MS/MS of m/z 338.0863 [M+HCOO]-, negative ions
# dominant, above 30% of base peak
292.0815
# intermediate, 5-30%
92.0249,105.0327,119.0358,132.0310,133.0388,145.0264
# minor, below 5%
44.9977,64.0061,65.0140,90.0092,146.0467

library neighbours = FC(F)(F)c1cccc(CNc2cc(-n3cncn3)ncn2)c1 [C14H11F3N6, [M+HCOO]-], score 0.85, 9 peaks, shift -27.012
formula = C13H10F3N5
fragments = 292.0815 C13H9F3N5-, 133.0388 C5H3N5-, 132.0310 C5H2N5-
neutral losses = CH2O2 (formic acid from the adduct) to 292.0815
smiles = FC(F)(F)c1cccc(CNc2ncnc3[nH]ncc23)c1
instrument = Orbitrap ID-X
collision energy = NCE 15/20/60 merged
